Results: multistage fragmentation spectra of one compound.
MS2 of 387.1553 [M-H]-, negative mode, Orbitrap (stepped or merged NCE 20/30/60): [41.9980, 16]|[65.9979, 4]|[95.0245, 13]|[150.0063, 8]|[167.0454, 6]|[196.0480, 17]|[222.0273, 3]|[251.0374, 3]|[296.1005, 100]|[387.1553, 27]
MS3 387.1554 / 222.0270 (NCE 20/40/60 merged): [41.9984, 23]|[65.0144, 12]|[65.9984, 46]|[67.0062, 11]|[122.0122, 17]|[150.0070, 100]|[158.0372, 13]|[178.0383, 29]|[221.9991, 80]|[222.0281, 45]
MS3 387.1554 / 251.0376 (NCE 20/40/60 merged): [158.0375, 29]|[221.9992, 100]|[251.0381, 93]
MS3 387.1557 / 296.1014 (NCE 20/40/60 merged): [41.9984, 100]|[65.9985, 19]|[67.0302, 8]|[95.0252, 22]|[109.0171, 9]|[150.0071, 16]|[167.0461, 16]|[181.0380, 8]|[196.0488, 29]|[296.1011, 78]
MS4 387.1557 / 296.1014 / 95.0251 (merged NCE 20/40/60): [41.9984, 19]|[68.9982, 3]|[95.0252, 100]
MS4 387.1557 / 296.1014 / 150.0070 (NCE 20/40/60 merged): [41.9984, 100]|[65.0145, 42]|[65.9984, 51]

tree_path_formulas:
C20H23N2O6-, minus C11H17O gives C9H6N2O5-
C20H23N2O6-, minus C7H7 gives C13H16N2O6-
- Formula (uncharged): C20H24N2O6
- Assigned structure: C(C)(C)(C)OC(=O)Nn1ccc(=O)c(OCc2ccccc2)c1C(=O)OCC
